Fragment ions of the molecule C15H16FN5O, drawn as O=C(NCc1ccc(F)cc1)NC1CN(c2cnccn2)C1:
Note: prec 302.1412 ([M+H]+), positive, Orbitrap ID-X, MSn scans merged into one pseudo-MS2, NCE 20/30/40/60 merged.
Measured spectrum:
177.077  1000 C8H9N4O+; 108.055  808 C5H6N3+; 134.071  542 C7H8N3+; 302.141  343 C15H17FN5O+; 109.045  245 C7H6F+; 52.018  238 C3H2N+; 79.029  194 C4H3N2+; 97.040  154 C4H5N2O+; 81.045  139 C4H5N2+; 107.060  135 C6H7N2+; 83.029  93; 151.098  78 C7H11N4+; 53.039  78; 80.049  62; 57.013  48; 81.070  28; 54.034  24 C3H4N+
